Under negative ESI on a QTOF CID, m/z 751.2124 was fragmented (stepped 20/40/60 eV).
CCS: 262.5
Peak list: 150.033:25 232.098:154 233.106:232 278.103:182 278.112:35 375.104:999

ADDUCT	[2M-H]-
FORMULA	C18H20N2O5S
FRAGMENTS	278.103 C14H16NO5-, 232.098 C13H14NO3-
SMILES	C(=O)(O)C1CCN(C(=O)c2ccc(OCc3cscn3)c(OC)c2)CC1
